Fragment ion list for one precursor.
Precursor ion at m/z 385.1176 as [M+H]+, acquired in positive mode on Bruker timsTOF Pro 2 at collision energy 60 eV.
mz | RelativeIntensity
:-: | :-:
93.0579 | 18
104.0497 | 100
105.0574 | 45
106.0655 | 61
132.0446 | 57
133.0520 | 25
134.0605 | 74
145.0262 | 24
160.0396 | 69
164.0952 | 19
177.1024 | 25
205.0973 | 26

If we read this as [M+H]+, the neutral should be 385.1176 - 1.0073 = 384.1103 Da.
Mass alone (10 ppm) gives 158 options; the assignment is C18H16F4N2O3, error +1.6 ppm, RDBE 10.
Explained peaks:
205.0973 C11H13N2O2+, loss of C7H4F4O
160.0396 C9H6NO2+, loss of C9H11F4NO
134.0605 C8H8NO+, loss of C10H9F4NO2
132.0446 C8H6NO+, loss of C10H11F4NO2
106.0655 C7H8N+, loss of C11H9F4NO3
105.0574 C7H7N+, loss of C11H10F4NO3
104.0497 C7H6N+, loss of C11H11F4NO3
Structural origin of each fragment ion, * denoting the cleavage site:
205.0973 *CC(=O)Nc1cccc(C(=O)NCC)c1
160.0396 *CC(=O)Nc1cccc(C(*)=O)c1
Best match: CCNC(=O)c1cccc(NC(=O)COc2ccc(C(F)(F)F)cc2F)c1 [C18H16F4N2O3]
